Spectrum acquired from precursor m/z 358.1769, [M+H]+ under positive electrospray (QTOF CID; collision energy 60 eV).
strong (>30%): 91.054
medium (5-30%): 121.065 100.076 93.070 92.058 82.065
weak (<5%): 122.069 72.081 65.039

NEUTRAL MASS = 357.1689
PRECURSOR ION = C19H24N3O4+
FRAGMENTS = 121.065 C8H9O+; 100.076 C5H10NO+; 93.070 C7H9+; 91.054 C7H7+; 82.065 C5H8N+
DIAGNOSTIC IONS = 100.076 = methylene-morpholinium, 91.054 = benzyl/tropylium
FORMULA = C19H23N3O4
RDBE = 10
GROUPS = amide; methoxy; benzene ring; morpholine
SMILES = COc1ccccc1CC(=O)N1CCOC(C)C1c1nc(C2CC2)no1
